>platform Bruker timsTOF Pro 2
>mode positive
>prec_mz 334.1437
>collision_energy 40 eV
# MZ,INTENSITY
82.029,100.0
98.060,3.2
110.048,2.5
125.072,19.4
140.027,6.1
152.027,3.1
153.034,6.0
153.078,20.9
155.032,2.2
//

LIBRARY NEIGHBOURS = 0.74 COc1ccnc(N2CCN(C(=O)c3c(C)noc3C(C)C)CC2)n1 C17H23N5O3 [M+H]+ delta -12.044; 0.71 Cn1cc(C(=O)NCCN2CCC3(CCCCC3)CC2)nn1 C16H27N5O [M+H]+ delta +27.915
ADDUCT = [M+H]+
FORMULA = C16H20ClN5O
FRAGMENTS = 153.078 C6H9N4O+, 152.027 C8H7ClN+, 140.027 C7H7ClN+, 98.060 C5H8NO+, 82.029 C4H4NO+
SMILES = Cn1cc(C(=O)N2CCN(c3ccc(Cl)cc3)CC2(C)C)nn1
